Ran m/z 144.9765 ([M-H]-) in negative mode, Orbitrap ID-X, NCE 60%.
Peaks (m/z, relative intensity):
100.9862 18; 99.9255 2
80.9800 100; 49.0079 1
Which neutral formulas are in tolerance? C5H3FO2S (0.0 ppm)
Candidate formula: C5H3FO2S
Moieties: carboxylic acid, thiophene, aryl fluoride
Deduced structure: O=C(O)c1cc(F)cs1
Exam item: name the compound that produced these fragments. 4-Fluorothiophene-2-carboxylic acid
